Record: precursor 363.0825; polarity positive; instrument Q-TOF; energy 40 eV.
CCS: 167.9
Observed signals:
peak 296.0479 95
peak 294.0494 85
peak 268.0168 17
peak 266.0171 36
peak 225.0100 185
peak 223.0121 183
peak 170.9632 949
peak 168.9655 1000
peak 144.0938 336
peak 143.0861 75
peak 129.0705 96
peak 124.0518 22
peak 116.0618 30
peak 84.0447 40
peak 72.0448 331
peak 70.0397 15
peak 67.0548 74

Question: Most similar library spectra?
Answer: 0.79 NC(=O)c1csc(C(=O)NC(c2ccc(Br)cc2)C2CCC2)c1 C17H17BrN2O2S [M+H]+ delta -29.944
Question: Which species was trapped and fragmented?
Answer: [M+H]+
Question: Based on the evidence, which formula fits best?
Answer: C16H19BrN4O
Question: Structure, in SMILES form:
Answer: O=C(CCn1cncn1)NCC1(c2ccc(Br)cc2)CCC1
